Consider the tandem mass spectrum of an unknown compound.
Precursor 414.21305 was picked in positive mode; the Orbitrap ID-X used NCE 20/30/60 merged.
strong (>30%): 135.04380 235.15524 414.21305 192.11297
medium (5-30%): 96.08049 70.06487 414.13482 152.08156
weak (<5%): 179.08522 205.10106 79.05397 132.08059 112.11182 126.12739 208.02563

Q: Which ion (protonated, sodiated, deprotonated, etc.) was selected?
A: [M+H]+
Q: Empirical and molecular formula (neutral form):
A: C21H27N5O4
Q: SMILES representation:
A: Cn1nc(C2CCN(CC(=O)NCc3ccc4c(c3)OCO4)CC2)n(C2CC2)c1=O
